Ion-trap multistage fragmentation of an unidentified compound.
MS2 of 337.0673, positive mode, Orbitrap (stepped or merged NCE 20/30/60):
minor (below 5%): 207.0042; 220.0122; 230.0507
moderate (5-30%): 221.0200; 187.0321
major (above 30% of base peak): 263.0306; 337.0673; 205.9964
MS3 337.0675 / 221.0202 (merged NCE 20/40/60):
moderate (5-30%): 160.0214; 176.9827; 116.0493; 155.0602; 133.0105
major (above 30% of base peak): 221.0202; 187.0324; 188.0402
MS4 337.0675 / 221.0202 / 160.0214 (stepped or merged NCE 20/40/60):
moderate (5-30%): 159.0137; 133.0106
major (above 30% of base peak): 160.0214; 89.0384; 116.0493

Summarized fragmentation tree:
C15H17N2O3S2+, minus C5H8O3 gives C10H9N2S2+, minus CH3NS gives C9H6NS+
adduct: [M+H]+
formula: C15H16N2O3S2
smiles: CCOC(=O)C1CCc2sc3ncnc(SCC(C)=O)c3c21
